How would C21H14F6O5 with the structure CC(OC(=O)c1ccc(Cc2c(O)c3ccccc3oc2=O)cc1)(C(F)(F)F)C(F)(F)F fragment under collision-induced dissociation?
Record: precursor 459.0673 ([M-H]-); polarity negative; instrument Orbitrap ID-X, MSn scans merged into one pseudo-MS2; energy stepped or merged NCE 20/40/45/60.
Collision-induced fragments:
459.066 870 C21H13F6O5-
295.060 982
267.065 532
250.063 146
249.055 295 C11H9F4O2-
223.076 338
221.060 484
207.081 999
117.035 244 C8H5O-
111.006 240 C3H2F3O-
101.040 468 C8H5-
68.996 622 CF3-
